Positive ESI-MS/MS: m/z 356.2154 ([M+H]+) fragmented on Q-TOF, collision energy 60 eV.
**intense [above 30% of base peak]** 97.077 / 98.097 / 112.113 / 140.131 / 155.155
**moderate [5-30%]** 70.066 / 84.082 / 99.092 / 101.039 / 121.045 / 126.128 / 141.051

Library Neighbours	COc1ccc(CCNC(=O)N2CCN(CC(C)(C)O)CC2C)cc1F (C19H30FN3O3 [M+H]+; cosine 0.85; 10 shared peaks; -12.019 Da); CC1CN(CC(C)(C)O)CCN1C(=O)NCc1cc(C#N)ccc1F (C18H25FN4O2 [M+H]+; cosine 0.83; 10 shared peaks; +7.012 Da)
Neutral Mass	355.2071
Formula	C18H27F2N3O2
Fragments	140.131 C8H16N2+; 112.113 C7H14N+; 97.077 C5H9N2+
Smiles	CC1CN(CC(C)(C)O)CCN1C(=O)NCCc1cc(F)ccc1F
